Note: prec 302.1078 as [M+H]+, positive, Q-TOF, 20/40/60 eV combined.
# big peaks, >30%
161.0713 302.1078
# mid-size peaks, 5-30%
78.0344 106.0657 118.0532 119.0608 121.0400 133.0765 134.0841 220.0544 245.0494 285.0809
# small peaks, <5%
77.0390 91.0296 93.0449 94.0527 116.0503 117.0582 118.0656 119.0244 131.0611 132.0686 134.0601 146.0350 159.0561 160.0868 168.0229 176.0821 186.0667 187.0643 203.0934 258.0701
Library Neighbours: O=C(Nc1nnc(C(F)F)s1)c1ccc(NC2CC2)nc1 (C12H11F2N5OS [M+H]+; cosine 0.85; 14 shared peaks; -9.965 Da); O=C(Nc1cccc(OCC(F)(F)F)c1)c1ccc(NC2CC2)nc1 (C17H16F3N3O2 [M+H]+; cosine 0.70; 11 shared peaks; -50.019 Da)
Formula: C14H15N5OS
Neutral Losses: H3N (ammonia) to 285.0809
Name: N-(5-cyclopropyl-1,3,4-thiadiazol-2-yl)-6-(cyclopropylamino)pyridine-3-carboxamide
Smiles: C1CC1Nc1ccc(C(=O)Nc2nnc(C3CC3)s2)cn1
